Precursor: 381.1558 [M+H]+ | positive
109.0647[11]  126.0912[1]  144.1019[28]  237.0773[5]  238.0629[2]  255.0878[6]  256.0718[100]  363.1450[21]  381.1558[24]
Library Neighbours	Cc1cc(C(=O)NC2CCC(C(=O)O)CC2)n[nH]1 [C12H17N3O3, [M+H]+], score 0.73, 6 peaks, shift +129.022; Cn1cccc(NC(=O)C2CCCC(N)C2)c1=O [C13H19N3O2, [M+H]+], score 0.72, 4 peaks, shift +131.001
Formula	C20H20N4O4
Fragments	363.1450 C20H19N4O3+, 144.1019 C7H14NO2+, 109.0647 C7H9O+
Smiles	O=C(NC1CCCCC1C(=O)O)c1c[nH]n2c(=O)cc(-c3ccccc3)nc12
Instrument	Orbitrap ID-X
Collision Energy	20% (normalized)
